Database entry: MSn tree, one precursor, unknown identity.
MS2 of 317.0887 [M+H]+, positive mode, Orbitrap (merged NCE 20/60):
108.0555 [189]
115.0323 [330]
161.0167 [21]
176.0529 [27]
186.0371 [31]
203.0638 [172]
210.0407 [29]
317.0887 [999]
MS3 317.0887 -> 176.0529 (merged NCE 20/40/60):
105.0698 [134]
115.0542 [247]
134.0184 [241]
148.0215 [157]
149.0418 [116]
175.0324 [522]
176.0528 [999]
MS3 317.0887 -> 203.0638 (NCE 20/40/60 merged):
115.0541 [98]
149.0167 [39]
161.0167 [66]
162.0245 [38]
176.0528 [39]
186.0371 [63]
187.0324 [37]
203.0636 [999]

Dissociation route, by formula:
C15H17N4S2+ -(C4H6N2S)-> C11H11N2S+
1. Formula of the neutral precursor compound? C15H16N4S2
2. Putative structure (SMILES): Cn1ccnc1Sc1ncnc2sc3c(c12)CCCCC3
3. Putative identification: 4-[(1-methyl-1H-imidazol-2-yl)sulfanyl]-6,7,8,9-tetrahydro-5H-cyclohepta[4,5]thieno[2,3-d]pyrimidine
